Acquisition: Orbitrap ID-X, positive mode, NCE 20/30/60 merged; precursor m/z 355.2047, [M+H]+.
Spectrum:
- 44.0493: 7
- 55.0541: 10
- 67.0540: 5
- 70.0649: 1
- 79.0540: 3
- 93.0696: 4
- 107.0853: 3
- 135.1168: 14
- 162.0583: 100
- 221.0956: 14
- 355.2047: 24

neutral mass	354.1977
precursor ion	C18H31N2O3S+
fragments	221.0956 C8H17N2O3S+; 162.0583 C6H12NO2S+; 135.1168 C10H15+; 55.0541 C4H7+; 44.0493 C2H6N+
formula	C18H30N2O3S
rdbe	5
groups	amide, tertiary amine
smiles	CN(CC(=O)N(C)C1C2CC3CC(C2)CC1C3)C1CCS(=O)(=O)C1
